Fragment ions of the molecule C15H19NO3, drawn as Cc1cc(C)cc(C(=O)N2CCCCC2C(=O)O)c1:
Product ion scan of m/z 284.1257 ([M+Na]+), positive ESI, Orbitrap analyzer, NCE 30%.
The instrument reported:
strong (>30%): 84.080 [C5H10N+] 106.062 [C5H9NNa+] 173.057 284.126 [C15H19NNaO3+]
medium (5-30%): 149.011
